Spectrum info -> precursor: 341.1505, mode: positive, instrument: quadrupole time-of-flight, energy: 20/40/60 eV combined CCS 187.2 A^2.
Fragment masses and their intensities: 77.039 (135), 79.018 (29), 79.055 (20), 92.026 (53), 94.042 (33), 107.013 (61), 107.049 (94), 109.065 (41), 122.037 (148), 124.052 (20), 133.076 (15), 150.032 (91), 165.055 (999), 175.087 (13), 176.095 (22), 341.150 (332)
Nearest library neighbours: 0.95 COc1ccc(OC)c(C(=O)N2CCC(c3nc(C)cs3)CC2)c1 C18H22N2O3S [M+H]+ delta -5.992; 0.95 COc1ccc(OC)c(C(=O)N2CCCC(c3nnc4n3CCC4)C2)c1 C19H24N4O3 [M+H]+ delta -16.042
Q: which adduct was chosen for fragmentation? [M+H]+
Exact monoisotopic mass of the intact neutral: 340.1423
Proposed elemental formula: C19H20N2O4
Which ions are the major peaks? 165.055 C9H9O3+; 150.032 C8H6O3+; 122.037 C7H6O2+; 107.049 C7H7O+; 77.039 C6H5+
What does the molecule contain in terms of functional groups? amide, lactam, methoxy, benzene ring
SMILES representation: COc1ccc(OC)c(C(=O)Nc2ccc3c(c2)CCC(=O)N3C)c1
